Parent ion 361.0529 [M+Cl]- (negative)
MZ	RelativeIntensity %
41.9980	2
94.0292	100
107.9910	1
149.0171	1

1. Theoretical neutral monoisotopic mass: 326.0837
2. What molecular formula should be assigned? C16H14N4O2S
3. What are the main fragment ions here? 94.0292 C5H4NO-
4. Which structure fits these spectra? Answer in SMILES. c1(OC2CN(C(=O)c3cc(-c4cccs4)[nH]n3)C2)cccnc1
5. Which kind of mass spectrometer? Orbitrap ID-X
6. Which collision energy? NCE 60%
